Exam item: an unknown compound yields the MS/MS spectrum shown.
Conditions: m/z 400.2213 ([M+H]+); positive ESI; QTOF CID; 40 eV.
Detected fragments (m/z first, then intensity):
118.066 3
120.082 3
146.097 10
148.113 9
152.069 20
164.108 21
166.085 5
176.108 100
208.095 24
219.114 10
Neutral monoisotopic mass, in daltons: 399.2134
Major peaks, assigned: 219.114 C12H15N2O2+; 208.095 C9H13F3NO+; 152.069 C6H9F3N+
Molecular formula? C20H28F3N3O2
Anyone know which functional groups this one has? aniline nitrogen; urea; benzene ring; piperidine; morpholine; trifluoromethyl
SMILES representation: CC1(C)CN(C(=O)NCc2ccccc2N2CCOCC2)CCC1C(F)(F)F
Q: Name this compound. 3,3-dimethyl-N-{[2-(morpholin-4-yl)phenyl]methyl}-4-(trifluoromethyl)piperidine-1-carboxamide
